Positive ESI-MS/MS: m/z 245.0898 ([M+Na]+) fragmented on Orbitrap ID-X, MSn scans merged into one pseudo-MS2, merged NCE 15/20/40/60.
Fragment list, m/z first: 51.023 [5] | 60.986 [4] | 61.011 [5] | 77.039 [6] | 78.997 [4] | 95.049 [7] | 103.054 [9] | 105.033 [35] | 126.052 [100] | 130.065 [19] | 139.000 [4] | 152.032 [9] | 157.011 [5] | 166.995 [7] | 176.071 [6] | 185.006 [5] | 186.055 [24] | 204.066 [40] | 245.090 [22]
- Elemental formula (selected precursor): C11H14N2NaO3+
- formula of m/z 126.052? C4H9NNaO2+
- Which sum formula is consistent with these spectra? C11H14N2O3
- Anyone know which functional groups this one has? carboxylic acid, urea, benzene ring
- Give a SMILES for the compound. CC(C)(NC(=O)Nc1ccccc1)C(=O)O
